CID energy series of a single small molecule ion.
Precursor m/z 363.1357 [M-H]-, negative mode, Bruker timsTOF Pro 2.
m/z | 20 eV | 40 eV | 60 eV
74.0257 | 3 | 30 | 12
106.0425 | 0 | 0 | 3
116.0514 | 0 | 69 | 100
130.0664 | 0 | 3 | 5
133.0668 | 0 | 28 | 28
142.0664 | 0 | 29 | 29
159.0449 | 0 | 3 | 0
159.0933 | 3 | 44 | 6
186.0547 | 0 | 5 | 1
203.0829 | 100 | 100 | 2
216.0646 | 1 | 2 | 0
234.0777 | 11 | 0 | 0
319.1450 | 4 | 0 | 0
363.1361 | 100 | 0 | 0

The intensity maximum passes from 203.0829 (C11H11N2O2-) at low energy to 116.0514 (C8H6N-) at high energy.
Assigned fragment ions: 234.0777 C12H12NO4-; 203.0829 C11H11N2O2-; 159.0933 C10H11N2-; 142.0664 C10H8N-; 133.0668 C9H9O-; 116.0514 C8H6N-; 74.0257 C2H4NO2-
Formula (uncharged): C21H20N2O4
Resolved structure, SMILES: O=C(O)C(Cc1c[nH]c2ccccc12)NC(=O)C1CCOc2ccccc21
What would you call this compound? 2-[(3,4-dihydro-2H-1-benzopyran-4-yl)formamido]-3-(1H-indol-3-yl)propanoic acid
